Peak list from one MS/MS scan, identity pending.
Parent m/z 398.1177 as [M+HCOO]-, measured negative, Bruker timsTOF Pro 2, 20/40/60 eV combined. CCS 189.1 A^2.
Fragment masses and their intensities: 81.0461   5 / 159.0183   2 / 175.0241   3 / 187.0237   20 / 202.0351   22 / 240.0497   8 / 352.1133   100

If [M+HCOO]- is correct, the neutral compound is 398.1177 - 44.9982 = 353.1195 Da.
Of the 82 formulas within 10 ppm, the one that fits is C14H14F3N7O (-4.8 ppm, RDBE 10).
Consistent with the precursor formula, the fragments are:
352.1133 C14H13F3N7O-, loss of formic acid from the adduct (CH2O2)
240.0497 C9H5F3N5-, loss of C6H10N2O3
202.0351 C6H3F3N5-, loss of C9H12N2O3
187.0237 C6H2F3N4-, loss of C9H13N3O3
81.0461 C4H5N2-, loss of C11H10F3N5O3
Bond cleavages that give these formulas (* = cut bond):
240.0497 *CCC(*)Nc1ccc2nnc(C(F)(F)F)n2n1
202.0351 *Nc1ccc2nnc(C(F)(F)F)n2n1
187.0237 *c1ccc2nnc(C(F)(F)F)n2n1
81.0461 *c1nccn1C
Formula C14H14F3N7O - structure Cn1ccnc1C1OCCC1Nc1ccc2nnc(C(F)(F)F)n2n1.
